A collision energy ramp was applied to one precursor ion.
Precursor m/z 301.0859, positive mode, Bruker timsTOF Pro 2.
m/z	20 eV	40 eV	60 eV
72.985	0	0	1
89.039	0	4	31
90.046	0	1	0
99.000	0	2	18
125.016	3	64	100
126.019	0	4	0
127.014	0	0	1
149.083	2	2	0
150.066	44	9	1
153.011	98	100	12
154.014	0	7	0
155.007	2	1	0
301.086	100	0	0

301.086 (C15H14ClN4O+) dominates at low energy and 125.016 (C7H6Cl+) at high energy.
What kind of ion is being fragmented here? [M+H]+. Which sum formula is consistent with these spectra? C15H13ClN4O. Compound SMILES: Cc1cc(Cl)ccc1C(=O)N=c1ccnc2n(C)[nH]cc1-2.
